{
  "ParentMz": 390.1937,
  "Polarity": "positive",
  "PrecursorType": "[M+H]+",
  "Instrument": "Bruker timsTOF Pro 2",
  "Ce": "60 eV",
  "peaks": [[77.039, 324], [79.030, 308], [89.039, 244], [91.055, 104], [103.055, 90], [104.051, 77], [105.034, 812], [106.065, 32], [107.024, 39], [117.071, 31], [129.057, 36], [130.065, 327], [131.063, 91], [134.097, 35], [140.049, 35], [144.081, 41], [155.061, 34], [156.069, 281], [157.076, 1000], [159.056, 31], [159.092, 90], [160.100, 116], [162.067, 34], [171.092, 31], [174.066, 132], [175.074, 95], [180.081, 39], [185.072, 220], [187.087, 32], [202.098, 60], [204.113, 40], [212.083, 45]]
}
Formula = C22H23N5O2
Smiles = NC(=O)c1ccc(N2CCCC2)c(NC(=O)c2ccc(Cn3cccn3)cc2)c1
